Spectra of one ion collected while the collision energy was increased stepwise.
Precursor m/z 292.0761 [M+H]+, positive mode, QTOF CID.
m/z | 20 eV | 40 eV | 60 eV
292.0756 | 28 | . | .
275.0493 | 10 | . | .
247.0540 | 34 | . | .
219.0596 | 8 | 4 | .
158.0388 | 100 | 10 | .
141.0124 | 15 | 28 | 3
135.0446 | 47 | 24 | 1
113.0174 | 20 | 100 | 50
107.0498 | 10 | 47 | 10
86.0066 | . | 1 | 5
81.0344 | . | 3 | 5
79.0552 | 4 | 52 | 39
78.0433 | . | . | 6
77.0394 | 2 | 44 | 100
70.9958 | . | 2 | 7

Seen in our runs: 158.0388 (C5H8N3OS+) tops the low-energy scan, 77.0394 (C6H5+) tops the high-energy scan.
1. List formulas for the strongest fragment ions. 247.0540 C12H11N2O2S+, 158.0388 C5H8N3OS+, 141.0124 C5H5N2OS+, 135.0446 C8H7O2+, 113.0174 C4H5N2S+, 107.0498 C7H7O+, 79.0552 C6H7+, 77.0394 C6H5+
2. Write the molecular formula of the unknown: C13H13N3O3S
3. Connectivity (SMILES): NC(=O)Cc1csc(NC(=O)C2CC2c2ccco2)n1
